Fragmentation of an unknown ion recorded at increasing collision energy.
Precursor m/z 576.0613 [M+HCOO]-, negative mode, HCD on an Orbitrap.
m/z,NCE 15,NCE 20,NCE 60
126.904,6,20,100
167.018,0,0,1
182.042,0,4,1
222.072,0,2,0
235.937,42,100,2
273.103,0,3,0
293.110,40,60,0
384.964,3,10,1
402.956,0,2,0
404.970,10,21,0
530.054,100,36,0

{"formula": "C21H21F3IN3O2", "class": "Benzoic acids and derivatives", "smiles": "O=C(c1ccc(F)c(F)c1Nc1ccc(I)cc1F)N1CC(O)(C2CCCCN2)C1", "name": "Cobimetinib"}
